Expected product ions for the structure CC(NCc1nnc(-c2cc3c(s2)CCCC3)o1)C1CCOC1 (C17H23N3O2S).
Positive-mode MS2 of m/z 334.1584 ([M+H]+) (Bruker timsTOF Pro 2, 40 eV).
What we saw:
[97.0655,3] = C6H9O+|[128.1075,3] = C7H14NO+|[138.0011,2]|[152.0535,3]|[163.0538,6]|[164.0539,8]|[165.0379,43]|[180.0483,9]|[207.0594,100] = C10H11N2OS+|[219.0589,3] = C11H11N2OS+
